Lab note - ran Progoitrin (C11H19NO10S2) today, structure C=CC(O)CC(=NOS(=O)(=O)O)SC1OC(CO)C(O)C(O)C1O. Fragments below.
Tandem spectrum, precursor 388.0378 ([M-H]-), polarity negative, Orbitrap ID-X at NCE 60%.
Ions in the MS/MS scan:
strong (>30%): 74.9904 [C2H3OS-] 95.9517 [O4S-] 96.9595 [HO4S-]
medium (5-30%): 59.0133 [C2H3O2-] 79.9568 [O3S-] 90.0013 163.0393 178.0627
weak (<5%): 71.0133 [C3H3O2-] 80.9646 [HO3S-] 135.9703 [C2H2NO4S-] 193.0372 206.0448
